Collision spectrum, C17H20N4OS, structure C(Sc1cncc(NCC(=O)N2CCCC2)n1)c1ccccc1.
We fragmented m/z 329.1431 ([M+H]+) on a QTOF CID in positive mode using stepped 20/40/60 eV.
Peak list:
TALL: 91.0548,329.1438 | MEDIUM: 112.0095,140.0285,141.0363,196.0880,197.0951,230.0754,258.0700 | SHORT: 72.0820,113.0172,169.0313
